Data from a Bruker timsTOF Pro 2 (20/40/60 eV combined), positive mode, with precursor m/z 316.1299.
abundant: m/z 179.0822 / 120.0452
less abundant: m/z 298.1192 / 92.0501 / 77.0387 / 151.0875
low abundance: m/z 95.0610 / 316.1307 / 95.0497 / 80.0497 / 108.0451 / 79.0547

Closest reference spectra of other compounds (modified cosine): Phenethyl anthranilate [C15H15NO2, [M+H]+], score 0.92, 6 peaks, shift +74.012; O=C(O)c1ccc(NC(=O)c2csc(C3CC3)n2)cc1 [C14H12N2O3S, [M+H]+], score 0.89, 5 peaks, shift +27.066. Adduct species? [M+H]+. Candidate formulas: C16H17N3O4 (+2.3 ppm), C13H21ClF3NO2 (+4.2 ppm), C8H22ClN7O2S (-5.7 ppm), C17H18FN3S (+6.6 ppm); 44 CHNOPSFCl formulas within 10 ppm. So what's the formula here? C16H17N3O4. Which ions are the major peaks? 298.1192 C16H16N3O3+; 179.0822 C9H11N2O2+; 120.0452 C7H6NO+. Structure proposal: CCc1n[nH]c(=O)c(C(=O)Nc2ccc(C(=O)O)cc2)c1CC.
